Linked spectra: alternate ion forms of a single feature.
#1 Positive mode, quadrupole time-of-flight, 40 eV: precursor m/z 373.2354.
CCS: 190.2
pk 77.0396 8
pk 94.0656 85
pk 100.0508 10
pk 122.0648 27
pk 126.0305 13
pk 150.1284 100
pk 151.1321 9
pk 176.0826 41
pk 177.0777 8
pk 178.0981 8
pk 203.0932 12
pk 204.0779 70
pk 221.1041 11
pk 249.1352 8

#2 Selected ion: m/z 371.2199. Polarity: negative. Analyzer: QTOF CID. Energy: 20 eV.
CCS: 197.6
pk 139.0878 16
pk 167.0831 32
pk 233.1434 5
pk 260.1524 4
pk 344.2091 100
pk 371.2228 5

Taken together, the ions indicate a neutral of 372.2281 from 373.2354 as [M+H]+; 372.2272 from 371.2199 as [M-H]-.
Q: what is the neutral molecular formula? C19H28N6O2
Identify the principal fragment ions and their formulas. from the [M+H]+ precursor, 204.0779 C10H10N3O2+, 203.0932 C10H11N4O+, 176.0826 C9H10N3O+, 126.0305 C4H4N3O2+, 94.0656 C6H8N+
Predicted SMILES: CC(C)Cn1nnc2c1CC(c1nc(CC(=O)NC3CCCC3)no1)CC2
